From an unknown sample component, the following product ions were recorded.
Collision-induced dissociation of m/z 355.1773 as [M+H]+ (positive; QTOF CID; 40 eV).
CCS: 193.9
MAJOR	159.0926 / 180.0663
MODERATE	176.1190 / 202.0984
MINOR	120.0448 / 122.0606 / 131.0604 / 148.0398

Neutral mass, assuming [M+H]+: 355.1773 - 1.0073 = 354.1700 Da.
Taking C19H22N4O3 from the 52 candidates at 10 ppm (+2.4 ppm error, RDBE 11).
Top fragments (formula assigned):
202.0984 C11H12N3O+, loss of C8H11NO2
180.0663 C9H10NO3+, loss of C10H13N3
176.1190 C10H14N3+, loss of C9H9NO3
159.0926 C10H11N2+, loss of C9H12N2O3
148.0398 C8H6NO2+, loss of C11H17N3O
Product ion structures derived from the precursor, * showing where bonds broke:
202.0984 *C(=O)NCCCc1nc2ccccc2[nH]1
180.0663 *C(=O)c1[nH]c(C)c(C(=O)OC)c1C
176.1190 *NCCCc1nc2ccccc2[nH]1
159.0926 *CCCc1nc2ccccc2[nH]1
The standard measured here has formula C19H22N4O3 and structure COC(=O)c1c(C)[nH]c(C(=O)NCCCc2nc3ccccc3[nH]2)c1C.
